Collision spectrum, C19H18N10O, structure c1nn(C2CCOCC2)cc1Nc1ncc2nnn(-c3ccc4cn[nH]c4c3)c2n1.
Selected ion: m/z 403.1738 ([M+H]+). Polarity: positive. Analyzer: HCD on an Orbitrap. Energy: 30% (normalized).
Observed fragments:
strong (>30%): 291.111 375.169 303.112
medium (5-30%): 264.100 67.054 [C5H7+] 55.054 [C4H7+] 237.089 225.089
